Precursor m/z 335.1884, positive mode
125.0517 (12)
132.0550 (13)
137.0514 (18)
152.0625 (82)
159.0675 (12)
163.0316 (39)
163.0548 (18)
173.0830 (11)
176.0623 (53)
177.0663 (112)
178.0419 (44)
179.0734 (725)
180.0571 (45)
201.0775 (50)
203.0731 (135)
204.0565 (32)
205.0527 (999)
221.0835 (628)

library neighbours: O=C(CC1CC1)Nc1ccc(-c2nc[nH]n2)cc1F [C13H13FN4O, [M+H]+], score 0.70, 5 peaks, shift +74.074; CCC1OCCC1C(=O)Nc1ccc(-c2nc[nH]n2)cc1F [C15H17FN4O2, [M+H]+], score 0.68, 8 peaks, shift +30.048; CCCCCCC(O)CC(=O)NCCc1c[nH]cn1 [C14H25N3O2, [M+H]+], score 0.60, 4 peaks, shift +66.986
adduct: [M+H]+
formula: C17H23FN4O2
fragments: 221.0835 C10H10FN4O+; 205.0527 C9H6FN4O+; 179.0734 C8H8FN4+
smiles: CCCC(O)(CCC)CC(=O)Nc1ccc(-c2nc[nH]n2)cc1F
instrument: Bruker timsTOF Pro 2
collision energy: 40 eV
ccs: 190.4
